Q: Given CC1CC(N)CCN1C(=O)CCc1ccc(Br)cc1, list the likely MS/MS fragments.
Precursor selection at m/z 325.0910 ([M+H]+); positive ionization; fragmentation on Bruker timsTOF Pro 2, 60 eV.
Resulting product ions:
[69.0712, 78] C5H9+ / [70.0649, 60] C4H8N+ / [81.0703, 20] C6H9+ / [90.0472, 218] C7H6+ / [98.0970, 332] C6H12N+ / [104.0625, 734] C8H8+ / [168.9651, 999] C7H6Br+ / [182.9806, 77] C8H8Br+
Collision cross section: 165.7
